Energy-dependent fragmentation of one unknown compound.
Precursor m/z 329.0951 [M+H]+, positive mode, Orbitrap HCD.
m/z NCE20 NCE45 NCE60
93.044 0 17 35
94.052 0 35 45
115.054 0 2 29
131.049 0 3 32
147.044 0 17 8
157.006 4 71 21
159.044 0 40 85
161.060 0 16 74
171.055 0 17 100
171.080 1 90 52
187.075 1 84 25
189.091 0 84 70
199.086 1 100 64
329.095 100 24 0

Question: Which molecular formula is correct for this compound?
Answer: C17H16N2O3S
Question: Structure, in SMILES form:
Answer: CCOc1ccc2cc(S(=O)(=O)Nc3ccncc3)ccc2c1
